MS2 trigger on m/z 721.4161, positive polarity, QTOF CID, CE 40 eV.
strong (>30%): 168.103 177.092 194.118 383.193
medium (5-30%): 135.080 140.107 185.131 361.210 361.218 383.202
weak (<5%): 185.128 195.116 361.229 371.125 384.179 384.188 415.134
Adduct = [2M+H]+
Neutral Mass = 360.2049
Formula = C20H28N2O4
Fragments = 194.118 C11H16NO2+; 177.092 C11H13O2+; 168.103 C9H14NO2+
Name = methyl 3-[2-(cyclopentylformamido)propanamido]-3-(4-methylphenyl)propanoate
Smiles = COC(=O)CC(NC(=O)C(C)NC(=O)C1CCCC1)c1ccc(C)cc1
